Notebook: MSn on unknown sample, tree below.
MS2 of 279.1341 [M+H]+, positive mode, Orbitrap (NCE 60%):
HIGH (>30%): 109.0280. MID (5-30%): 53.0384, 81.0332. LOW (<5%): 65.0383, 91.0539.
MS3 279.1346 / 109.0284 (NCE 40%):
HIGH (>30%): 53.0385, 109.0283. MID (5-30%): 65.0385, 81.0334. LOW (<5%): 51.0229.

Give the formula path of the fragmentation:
C14H19N2O4+, minus C8H14N2O2 gives C6H5O2+
1. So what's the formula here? C14H18N2O4
2. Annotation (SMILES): O=C1CC(N(CCC)C(=O)c2occc2C)C(=O)N1C
